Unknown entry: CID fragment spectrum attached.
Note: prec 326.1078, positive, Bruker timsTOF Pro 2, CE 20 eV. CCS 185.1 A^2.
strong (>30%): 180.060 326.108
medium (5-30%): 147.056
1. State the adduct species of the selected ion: [M+H]+
2. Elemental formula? C16H15N5OS
3. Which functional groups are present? benzene ring; thiophene; imidazole; pyrimidine
4. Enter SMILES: CCc1nc(NCc2ccc3[nH]c(=O)[nH]c3c2)c2ccsc2n1
